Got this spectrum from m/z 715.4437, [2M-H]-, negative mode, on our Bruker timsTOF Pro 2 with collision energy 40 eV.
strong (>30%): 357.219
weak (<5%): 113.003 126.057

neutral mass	358.2256
formula	C21H30N2O3
fragments	357.219 C21H29N2O3-
smiles	Cc1ccc(CCC2CCN(C(=O)CN3CCC(C(=O)O)C3)CC2)cc1
name	1-(2-{4-[2-(4-methylphenyl)ethyl]piperidin-1-yl}-2-oxoethyl)pyrrolidine-3-carboxylic acid
